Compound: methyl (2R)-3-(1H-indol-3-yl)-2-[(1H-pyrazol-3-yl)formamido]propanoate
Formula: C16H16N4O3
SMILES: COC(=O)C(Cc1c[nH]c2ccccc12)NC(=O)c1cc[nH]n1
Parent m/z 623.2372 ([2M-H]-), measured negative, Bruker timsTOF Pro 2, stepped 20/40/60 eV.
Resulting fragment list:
# ProductMz  Relative
116.0494  0.12
122.0364  0.12
150.0295  0.78
150.0335  0.22
182.0566  0.95
182.0618  0.17
194.0561  0.05
311.1159  1.00
